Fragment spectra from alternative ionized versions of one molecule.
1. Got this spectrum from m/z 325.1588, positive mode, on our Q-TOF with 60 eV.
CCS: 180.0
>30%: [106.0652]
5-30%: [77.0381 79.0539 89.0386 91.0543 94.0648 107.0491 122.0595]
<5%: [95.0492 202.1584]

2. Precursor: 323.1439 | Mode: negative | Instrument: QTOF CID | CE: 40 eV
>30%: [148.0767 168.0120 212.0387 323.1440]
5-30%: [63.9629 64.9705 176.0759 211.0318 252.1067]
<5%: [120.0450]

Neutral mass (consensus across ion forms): 324.1515 from 325.1588 as [M+H]+, 324.1512 from 323.1439 as [M-H]-
- Composition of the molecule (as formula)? C16H24N2O3S
- Exercise: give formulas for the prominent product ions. from the [M-H]- precursor, 252.1067 C13H18NO2S-, 212.0387 C9H10NO3S-, 168.0120 C7H6NO2S-, 148.0767 C9H10NO-, 64.9705 HO2S-
- Assigned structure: CC(=O)NCc1ccc(S(=O)(=O)NCC2CCCCC2)cc1
